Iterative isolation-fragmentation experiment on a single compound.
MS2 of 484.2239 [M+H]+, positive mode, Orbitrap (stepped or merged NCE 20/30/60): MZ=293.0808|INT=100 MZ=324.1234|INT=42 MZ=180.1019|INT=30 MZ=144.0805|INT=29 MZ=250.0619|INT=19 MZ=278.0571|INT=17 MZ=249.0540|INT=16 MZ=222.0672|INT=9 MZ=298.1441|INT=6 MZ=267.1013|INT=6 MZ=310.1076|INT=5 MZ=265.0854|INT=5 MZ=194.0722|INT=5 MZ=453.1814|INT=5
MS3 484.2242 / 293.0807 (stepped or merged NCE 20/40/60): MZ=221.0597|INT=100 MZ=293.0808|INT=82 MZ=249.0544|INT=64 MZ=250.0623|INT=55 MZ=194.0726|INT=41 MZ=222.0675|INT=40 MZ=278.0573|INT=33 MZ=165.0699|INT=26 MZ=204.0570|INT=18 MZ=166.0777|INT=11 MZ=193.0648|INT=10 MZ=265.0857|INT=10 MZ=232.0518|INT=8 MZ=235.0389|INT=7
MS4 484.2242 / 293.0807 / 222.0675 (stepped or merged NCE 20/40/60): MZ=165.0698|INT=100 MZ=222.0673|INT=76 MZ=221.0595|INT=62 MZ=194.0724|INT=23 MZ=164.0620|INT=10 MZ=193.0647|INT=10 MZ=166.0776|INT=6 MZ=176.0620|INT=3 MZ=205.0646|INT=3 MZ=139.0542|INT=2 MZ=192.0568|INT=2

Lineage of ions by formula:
C29H30N3O4+, minus C11H17N3 gives C18H13O4+
FORMULA	C29H29N3O4
SMILES	COc1ccc(C2C(C(=O)NCCc3c[nH]c4ccccc34)c3ccccc3C(=O)N2C)cc1OC
